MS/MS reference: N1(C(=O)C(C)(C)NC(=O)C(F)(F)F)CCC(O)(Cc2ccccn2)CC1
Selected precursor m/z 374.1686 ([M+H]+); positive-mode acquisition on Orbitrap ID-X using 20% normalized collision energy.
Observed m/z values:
146.096,68; 158.096,151; 175.123,207; 356.158,999; 374.168,262
